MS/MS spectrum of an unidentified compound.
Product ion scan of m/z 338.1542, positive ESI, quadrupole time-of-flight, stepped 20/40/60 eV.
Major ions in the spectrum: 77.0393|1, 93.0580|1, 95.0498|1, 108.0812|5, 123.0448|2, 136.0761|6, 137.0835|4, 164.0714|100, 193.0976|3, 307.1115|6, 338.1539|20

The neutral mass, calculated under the [M+H]+ assumption, is 338.1542 - 1.0073 = 337.1469 Da.
formula_candidates=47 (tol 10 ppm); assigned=C16H23N3O3S; error=+2.7 ppm; rdbe=7
Reading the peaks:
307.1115 C15H19N2O3S+, loss of methylamine (CH5N)
164.0714 C9H10NO2+, loss of C7H14N2OS
137.0835 C8H11NO+, loss of C8H13N2O2S
136.0761 C8H10NO+, loss of C8H14N2O2S
108.0812 C7H10N+, loss of C9H14N2O3S
Substructure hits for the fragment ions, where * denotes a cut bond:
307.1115 *C(=O)CN(CC1CSC1)C(=O)c1cc(CC)c(=O)n(C)c1
164.0714 *C(=O)c1cc(CC)c(=O)n(C)c1
137.0835 *c1cc(CC)c(=O)n(C)c1
136.0761 *c1cc(CC)c(=O)n(C)c1
Result: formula C16H23N3O3S, SMILES CCc1cc(C(=O)N(CC(=O)NC)CC2CSC2)cn(C)c1=O
Similar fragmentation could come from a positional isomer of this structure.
